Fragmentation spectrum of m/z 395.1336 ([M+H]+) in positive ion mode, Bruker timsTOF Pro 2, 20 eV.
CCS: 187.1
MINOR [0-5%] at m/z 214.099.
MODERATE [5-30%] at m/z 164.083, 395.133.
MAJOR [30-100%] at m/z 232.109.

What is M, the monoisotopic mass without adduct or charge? 394.1253. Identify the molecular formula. C18H17F3N4O3. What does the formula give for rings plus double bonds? 11. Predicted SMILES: O=C(NCCOc1cccc(C(F)(F)F)n1)c1ccnc(NC(=O)C2CC2)c1.
